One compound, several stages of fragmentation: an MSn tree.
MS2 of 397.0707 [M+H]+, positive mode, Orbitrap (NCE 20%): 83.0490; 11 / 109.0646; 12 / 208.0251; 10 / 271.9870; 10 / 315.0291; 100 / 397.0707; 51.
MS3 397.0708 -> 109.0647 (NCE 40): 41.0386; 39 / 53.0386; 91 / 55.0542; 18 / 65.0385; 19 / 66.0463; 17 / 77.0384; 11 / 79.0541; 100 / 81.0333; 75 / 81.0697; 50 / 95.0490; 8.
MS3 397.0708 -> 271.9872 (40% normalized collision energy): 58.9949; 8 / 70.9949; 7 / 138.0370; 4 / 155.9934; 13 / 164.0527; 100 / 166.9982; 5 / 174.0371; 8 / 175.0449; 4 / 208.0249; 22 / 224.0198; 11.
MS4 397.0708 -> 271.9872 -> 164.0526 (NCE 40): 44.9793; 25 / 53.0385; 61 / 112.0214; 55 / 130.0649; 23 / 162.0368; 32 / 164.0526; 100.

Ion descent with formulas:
C17H21N2O3S3+ -(C10H12N2O2S3)-> C7H9O+
C17H21N2O3S3+ -(C7H11NO)-> C10H10NO2S3+
Question: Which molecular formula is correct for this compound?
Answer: C17H20N2O3S3
Question: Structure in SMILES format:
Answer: Cc1nc(-c2cc(S(=O)(=O)NC(C)Cc3ccco3)c(C)s2)sc1C
